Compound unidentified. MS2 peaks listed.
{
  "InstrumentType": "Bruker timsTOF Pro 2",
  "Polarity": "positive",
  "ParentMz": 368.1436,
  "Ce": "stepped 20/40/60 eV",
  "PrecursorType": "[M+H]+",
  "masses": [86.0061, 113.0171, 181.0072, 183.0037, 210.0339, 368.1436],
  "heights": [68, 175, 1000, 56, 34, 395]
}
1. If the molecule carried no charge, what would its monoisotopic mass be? 367.1354
2. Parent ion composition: C20H22N3O2S+
3. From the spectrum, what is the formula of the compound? C20H21N3O2S
4. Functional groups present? amide, thioether, benzene ring, pyrrolidine, pyrimidine
5. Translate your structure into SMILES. O=C(c1cnc2n(c1=O)CCS2)N1CC(c2ccccc2)C2CCCC21
6. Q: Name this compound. 6-{3-phenyl-octahydrocyclopenta[b]pyrrole-1-carbonyl}-2H,3H,5H-[1,3]thiazolo[3,2-a]pyrimidin-5-one
